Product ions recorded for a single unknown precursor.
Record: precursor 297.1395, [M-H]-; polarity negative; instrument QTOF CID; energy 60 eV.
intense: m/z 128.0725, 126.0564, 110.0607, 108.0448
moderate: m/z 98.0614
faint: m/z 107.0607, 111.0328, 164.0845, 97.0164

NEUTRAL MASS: 298.1463
PRECURSOR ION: C13H21N4O2S-
FRAGMENTS: 128.0725 C6H10NO2-; 126.0564 C6H8NO2-; 110.0607 C6H8NO-
FORMULA: C13H22N4O2S
RDBE: 5
GROUPS: amide; aniline nitrogen
SMILES: CC(C)(C)c1nsc(NCC2(C(N)=O)CCOCC2)n1
